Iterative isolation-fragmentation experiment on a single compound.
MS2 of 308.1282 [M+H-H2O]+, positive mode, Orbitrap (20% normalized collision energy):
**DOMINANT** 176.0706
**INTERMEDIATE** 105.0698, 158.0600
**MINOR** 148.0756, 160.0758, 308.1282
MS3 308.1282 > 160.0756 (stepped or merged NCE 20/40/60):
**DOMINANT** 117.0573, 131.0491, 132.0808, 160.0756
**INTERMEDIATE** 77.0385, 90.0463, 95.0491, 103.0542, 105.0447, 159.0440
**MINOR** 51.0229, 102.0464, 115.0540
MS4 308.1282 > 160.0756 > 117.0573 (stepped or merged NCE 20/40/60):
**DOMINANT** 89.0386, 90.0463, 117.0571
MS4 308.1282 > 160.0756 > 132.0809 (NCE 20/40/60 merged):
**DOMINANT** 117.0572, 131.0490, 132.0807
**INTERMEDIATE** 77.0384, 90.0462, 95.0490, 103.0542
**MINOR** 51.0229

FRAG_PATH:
C19H18NO3+ -(C9H8O2)-> C10H10NO+ -(C2H3O)-> C8H7N+
C19H18NO3+ -(C9H8O2)-> C10H10NO+ -(CO)-> C9H10N+
- Molecular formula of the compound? C19H19NO4
- Molecular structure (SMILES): Cc1cccc(CC(=O)NCC(O)c2ccc(-c3ccco3)o2)c1
